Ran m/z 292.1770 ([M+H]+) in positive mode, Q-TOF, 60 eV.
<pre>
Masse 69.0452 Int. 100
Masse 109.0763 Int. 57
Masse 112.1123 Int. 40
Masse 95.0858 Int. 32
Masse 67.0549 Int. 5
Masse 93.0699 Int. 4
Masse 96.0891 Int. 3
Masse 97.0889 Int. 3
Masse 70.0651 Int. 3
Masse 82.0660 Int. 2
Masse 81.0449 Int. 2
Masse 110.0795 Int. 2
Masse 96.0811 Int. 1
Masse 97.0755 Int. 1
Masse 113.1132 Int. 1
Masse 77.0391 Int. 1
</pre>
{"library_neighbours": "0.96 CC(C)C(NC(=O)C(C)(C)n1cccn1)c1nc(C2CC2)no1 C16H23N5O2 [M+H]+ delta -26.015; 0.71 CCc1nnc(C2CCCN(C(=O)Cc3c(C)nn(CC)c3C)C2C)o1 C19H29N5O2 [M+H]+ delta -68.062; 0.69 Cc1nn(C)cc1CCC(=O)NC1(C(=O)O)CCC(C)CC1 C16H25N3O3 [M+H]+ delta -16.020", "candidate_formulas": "C14H21N5O2 (+0.7 ppm), C13H25NO6 (+5.3 ppm), C14H26FNO2S (+9.9 ppm); 10 CHNOPSFCl formulas within 10 ppm", "formula": "C14H21N5O2", "smiles": "Cc1noc(C(NC(=O)C(C)(C)n2cccn2)C(C)C)n1", "name": "2-methyl-N-[2-methyl-1-(3-methyl-1,2,4-oxadiazol-5-yl)propyl]-2-(1H-pyrazol-1-yl)propanamide"}
